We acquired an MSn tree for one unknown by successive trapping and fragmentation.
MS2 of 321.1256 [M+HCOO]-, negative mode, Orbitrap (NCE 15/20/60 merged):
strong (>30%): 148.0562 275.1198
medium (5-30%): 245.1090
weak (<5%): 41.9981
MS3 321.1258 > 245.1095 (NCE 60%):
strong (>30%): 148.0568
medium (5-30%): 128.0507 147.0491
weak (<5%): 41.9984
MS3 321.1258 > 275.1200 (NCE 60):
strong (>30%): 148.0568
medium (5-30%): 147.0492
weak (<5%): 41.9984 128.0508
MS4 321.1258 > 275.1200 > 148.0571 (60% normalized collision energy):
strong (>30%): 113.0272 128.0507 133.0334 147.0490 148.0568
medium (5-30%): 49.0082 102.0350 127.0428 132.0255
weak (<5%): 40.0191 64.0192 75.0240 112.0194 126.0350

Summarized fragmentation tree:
C16H18FN2O4- -(C2H4O3)-> C14H14FN2O-
C16H18FN2O4- -(CH2O2)-> C15H16FN2O2- -(C6H9NO2)-> C9H7FN-
FORMULA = C15H17FN2O2
SMILES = Cc1cc(F)cc2[nH]c(C(=O)NC3(CCO)CC3)cc12
